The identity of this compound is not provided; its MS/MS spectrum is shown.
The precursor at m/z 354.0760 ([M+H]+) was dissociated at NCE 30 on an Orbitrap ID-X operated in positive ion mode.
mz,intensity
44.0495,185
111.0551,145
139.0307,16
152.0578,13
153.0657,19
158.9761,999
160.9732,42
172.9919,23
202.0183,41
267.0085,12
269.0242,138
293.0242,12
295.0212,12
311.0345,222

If [M+H]+ is correct, the neutral compound is 354.0760 - 1.0073 = 353.0687 Da.
63 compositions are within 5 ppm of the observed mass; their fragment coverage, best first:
C15H17ClN3O3P -2.5 ppm, 97%
C16H17Cl2N3O2 -3.0 ppm, 97%
C8H16F4N5O2PS -3.2 ppm, 97%
C7H12F5N7O2S -1.7 ppm, 96%
Rather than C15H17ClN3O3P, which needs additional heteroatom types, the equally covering C16H17Cl2N3O2 is selected (-3.0 ppm, RDBE 9).
How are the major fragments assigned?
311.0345 C14H13Cl2N2O2+, loss of C2H5N
269.0242 C12H11Cl2N2O+, loss of C4H7NO
158.9761 C7H5Cl2+, loss of C9H13N3O2
111.0551 C5H7N2O+, loss of C11H11Cl2NO
44.0495 C2H6N+, loss of C14H12Cl2N2O2
For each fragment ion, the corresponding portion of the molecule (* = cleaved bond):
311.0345 *CC(=O)Nc1ccc(=O)n(Cc2ccc(Cl)c(Cl)c2)c1
269.0242 *Nc1ccc(=O)n(Cc2ccc(Cl)c(Cl)c2)c1
158.9761 *Cc1ccc(Cl)c(Cl)c1
111.0551 *Nc1ccc(=O)n(*)c1
Final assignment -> 3-amino-N-{1-[(3,4-dichlorophenyl)methyl]-6-oxo-1,6-dihydropyridin-3-yl}butanamide, C16H17Cl2N3O2, CC(N)CC(=O)Nc1ccc(=O)n(Cc2ccc(Cl)c(Cl)c2)c1
